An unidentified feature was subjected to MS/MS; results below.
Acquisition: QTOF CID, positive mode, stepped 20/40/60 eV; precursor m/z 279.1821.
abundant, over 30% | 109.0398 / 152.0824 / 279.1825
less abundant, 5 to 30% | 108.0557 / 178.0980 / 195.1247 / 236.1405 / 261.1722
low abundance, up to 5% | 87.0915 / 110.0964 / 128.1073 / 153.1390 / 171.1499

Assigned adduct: [M+H]+. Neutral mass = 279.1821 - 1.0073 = 278.1748 Da.
At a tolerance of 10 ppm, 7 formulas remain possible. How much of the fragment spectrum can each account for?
C14H22N4O2 +2.0 ppm, 100%
C11H23FN4O3 -2.1 ppm, 19%
C14H30OS2 +3.7 ppm, 7%
C12H27N2O3P -4.0 ppm, 12%
C9H23ClN8 +5.0 ppm, 41%
Discriminating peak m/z 261.1722: C14H22N4O2 explains as C14H21N4O+; C9H23ClN8 has no candidate.
Selected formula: C14H22N4O2 (error +2.0 ppm, RDBE 6).
Key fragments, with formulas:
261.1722 C14H21N4O+, loss of water (H2O)
236.1405 C12H18N3O2+, loss of C2H5N
195.1247 C9H15N4O+, loss of C5H8O
178.0980 C9H12N3O+, loss of C5H11NO
152.0824 C7H10N3O+, loss of C7H13NO
109.0398 C5H5N2O+, loss of C9H18N2O
108.0557 C5H6N3+, loss of C9H17NO2
Fragment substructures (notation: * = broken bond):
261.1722 *C1CCCC1N1CCN(C(=O)c2cc(C)n[nH]2)CC1
195.1247 *N1CCN(C(=O)c2cc(C)n[nH]2)CC1
178.0980 *CCN(CC*)C(=O)c1cc(C)n[nH]1
109.0398 *C(=O)c1cc(C)n[nH]1
Conclusion: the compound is c1(C)cc(C(=O)N2CCN(C3CCCC3O)CC2)[nH]n1, formula C14H22N4O2.
